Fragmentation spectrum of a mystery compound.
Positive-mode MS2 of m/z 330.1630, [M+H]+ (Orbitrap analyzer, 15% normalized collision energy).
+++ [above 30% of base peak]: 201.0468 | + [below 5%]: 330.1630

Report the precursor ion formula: C20H25ClNO+
Which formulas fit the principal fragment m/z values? 201.0468 C13H10Cl+
Loss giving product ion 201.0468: C7H15NO
Formula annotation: C20H24ClNO
Proposed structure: Clc1ccc(C(OCCN2CCCCC2)c2ccccc2)cc1
Name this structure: cloperastine
